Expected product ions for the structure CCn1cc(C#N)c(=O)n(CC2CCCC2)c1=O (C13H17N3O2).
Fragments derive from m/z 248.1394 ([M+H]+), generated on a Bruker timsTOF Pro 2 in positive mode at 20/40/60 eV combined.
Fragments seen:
M/Z,Int. [%],assignment
68.013,19,
83.087,3,C6H11+
95.024,23,
138.031,40,C5H4N3O2+
166.062,100,C7H8N3O2+
Collision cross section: 158.6
